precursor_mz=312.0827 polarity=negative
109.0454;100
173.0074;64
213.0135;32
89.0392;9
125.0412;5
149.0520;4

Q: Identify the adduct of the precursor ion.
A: [M-H]-
Q: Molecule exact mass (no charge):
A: 313.0896
Q: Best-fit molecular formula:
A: C13H16FN3O3S
Q: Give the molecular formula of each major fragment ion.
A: 173.0074 C7H6FO2S-, 109.0454 C7H6F-, 89.0392 C7H5-
Q: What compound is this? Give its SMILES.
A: Cc1ccc(S(=O)(=O)Nc2noc(C(C)(C)C)n2)cc1F
Q: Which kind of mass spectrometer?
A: Bruker timsTOF Pro 2
Q: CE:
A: 40 eV
Q: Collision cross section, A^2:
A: 172.8
